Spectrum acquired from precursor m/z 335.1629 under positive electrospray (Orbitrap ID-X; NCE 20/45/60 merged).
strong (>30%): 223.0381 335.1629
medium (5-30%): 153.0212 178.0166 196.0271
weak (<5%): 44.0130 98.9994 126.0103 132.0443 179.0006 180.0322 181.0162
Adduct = [M+H]+
Neutral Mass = 334.1560
Precursor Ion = C17H24ClN4O+
Fragments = 223.0381 C9H8ClN4O+; 178.0166 C8H5ClN3+
Formula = C17H23ClN4O
Rdbe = 8
Smiles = CC(C)(C)CC(C)(C)NC(=O)c1cc(-n2cnnc2)ccc1Cl
Name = 2-chloro-N-(1,1,3,3-tetramethylbutyl)-5-(4H-1,2,4-triazol-4-yl)benzamide
